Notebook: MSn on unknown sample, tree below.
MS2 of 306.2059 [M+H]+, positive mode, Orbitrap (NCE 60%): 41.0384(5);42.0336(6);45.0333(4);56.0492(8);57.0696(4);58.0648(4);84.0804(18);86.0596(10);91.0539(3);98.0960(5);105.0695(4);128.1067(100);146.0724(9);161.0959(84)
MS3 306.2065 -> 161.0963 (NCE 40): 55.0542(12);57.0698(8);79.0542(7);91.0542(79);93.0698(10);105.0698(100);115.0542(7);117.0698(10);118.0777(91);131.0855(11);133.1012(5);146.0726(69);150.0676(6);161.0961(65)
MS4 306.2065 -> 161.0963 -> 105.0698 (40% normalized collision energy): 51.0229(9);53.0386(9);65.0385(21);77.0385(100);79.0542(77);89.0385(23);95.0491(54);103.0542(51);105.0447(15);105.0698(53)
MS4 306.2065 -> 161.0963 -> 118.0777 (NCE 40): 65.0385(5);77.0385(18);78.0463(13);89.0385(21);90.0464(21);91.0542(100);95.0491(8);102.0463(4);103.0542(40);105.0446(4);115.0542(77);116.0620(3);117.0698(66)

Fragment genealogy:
C18H28NO3+ -(C7H15NO2)-> C11H13O+ -(C3H4O)-> C8H9+
C18H28NO3+ -(C7H15NO2)-> C11H13O+ -(C2H3O)-> C9H10+
{"formula": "C18H27NO3", "smiles": "CC(CN1CCOCC1)OC(=O)c1ccc(C(C)(C)C)cc1"}
